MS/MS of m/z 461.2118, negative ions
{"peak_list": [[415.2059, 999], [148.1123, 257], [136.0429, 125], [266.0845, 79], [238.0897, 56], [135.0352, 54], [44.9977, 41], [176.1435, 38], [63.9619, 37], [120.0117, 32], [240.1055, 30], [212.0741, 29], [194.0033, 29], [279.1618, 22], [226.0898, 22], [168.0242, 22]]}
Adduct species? [M+HCOO]-
Formula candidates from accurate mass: C21H26F2N6O (0.0 ppm), C23H32N2O3S (+0.6 ppm), C20H31ClF2N4O (-4.4 ppm), C23H35ClF2S (+4.8 ppm); 52 CHNOPSFCl formulas within 5 ppm
Determine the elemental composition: C23H32N2O3S
Give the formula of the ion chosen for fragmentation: C24H33N2O5S-
Major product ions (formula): 266.0845 C13H16NO3S-; 238.0897 C12H16NO2S-; 176.1435 C12H18N-; 148.1123 C10H14N-; 136.0429 C4H10NO2S-; 135.0352 C4H9NO2S-; 120.0117 C3H6NO2S-; 63.9619 O2S-
Tentative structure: CCc1cccc(CC)c1NC(=O)CCc1ccc(S(=O)(=O)NC(C)(C)C)cc1
MS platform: Orbitrap ID-X, MSn scans merged into one pseudo-MS2
Energy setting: stepped or merged NCE 15/20/40/60
